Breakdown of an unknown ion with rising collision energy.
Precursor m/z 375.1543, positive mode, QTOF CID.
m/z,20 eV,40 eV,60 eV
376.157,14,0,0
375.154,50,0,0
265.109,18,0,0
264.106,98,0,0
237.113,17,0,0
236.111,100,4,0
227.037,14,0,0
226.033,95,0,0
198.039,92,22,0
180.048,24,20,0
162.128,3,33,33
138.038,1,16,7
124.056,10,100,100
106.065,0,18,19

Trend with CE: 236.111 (C13H18NOS+) dominant early, 124.056 (C7H7FN+) dominant late.
1. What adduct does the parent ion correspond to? [M+H]+
2. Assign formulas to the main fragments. 264.106 C14H18NO2S+; 236.111 C13H18NOS+; 226.033 C10H9FNO2S+; 198.039 C9H9FNOS+; 180.048 C9H10NOS+; 162.128 C11H16N+; 138.038 C7H8NS+; 124.056 C7H7FN+
3. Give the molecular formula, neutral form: C20H23FN2O2S
4. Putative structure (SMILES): CC(C)(C)c1ccc(NC(=O)CSCC(=O)Nc2ccc(F)cc2)cc1
5. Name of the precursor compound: N-(4-tert-butylphenyl)-2-({[(4-fluorophenyl)carbamoyl]methyl}sulfanyl)acetamide
